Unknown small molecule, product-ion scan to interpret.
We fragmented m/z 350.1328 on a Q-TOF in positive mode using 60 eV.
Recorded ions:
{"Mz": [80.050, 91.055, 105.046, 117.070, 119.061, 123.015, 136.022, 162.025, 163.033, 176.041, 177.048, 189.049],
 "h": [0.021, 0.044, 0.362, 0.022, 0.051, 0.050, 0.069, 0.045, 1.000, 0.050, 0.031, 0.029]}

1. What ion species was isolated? [M+H]+
2. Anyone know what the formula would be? C20H19N3OS
3. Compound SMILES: O=C(c1cnc(-c2ccncc2)s1)N1CCC(c2ccccc2)CC1
